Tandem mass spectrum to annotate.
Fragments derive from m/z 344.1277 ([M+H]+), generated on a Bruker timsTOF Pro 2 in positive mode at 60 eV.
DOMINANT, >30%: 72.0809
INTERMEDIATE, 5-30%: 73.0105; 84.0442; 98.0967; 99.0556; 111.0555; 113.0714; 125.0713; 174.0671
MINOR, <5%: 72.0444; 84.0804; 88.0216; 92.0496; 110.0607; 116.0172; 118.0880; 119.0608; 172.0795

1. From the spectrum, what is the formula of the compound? C14H21N3O5S
2. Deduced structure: C(=O)(Nc1cc(C)on1)C(C)SCC(=O)NC(C(=O)O)C(C)C
